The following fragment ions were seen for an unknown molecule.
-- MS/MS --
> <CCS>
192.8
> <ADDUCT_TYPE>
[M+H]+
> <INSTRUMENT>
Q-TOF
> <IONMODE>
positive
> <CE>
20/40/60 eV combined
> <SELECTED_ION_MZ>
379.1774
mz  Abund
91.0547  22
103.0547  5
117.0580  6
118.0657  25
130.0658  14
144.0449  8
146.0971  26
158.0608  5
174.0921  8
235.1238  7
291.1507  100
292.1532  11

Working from [M+H]+: M = 379.1774 - 1.0073 = 378.1701 Da.
85 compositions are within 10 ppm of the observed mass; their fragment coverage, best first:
C21H22N4O3 +2.5 ppm, 95%
C11H20F2N10O3 +3.5 ppm, 94%
C12H24FN8O3P +2.2 ppm, 90%
C13H26N6O5S +4.2 ppm, 81%
C21H22N4O3 is favoured by the fragmentation data (+2.5 ppm; RDBE 13).
Consistent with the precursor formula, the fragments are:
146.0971 C10H12N+, loss of C11H11N3O3
144.0449 C9H6NO+, loss of C12H17N3O2
130.0658 C9H8N+, loss of C12H15N3O3
118.0657 C8H8N+, loss of C13H15N3O3
91.0547 C7H7+, loss of C14H16N4O3
Putative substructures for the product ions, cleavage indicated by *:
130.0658 *C(CC)N(*)c1ccccc1
91.0547 *c1cccc(C)c1
Match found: C21H22N4O3 / CCC(C(=O)OC)N(C(=O)c1cn(-c2cccc(C)c2)nn1)c1ccccc1
